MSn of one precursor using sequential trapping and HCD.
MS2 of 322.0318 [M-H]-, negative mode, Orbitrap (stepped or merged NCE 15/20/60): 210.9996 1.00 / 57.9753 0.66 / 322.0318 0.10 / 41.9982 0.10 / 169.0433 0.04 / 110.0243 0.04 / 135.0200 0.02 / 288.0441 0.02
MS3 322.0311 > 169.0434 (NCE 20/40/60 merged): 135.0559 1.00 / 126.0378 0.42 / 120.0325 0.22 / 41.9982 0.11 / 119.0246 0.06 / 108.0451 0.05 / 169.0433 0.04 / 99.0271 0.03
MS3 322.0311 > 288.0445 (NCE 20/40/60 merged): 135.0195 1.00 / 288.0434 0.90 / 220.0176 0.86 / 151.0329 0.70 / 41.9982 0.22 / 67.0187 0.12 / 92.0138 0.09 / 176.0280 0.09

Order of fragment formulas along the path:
C13H12N3O3S2- -(C6H3NO2S)-> C7H9N2OS-
C13H12N3O3S2- -(H2S)-> C13H10N3O3S-
1. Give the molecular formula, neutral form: C13H13N3O3S2
2. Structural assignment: Cc1sc(NC(=S)NC(=O)c2ccco2)c(C(N)=O)c1C
